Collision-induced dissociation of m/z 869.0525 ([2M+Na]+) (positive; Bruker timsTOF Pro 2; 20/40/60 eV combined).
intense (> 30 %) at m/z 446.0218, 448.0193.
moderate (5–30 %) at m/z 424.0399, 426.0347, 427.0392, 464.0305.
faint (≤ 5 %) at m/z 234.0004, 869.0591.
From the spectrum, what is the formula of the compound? C17H14ClF4NO3S
What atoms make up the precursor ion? C34H28Cl2F8N2NaO6S2+
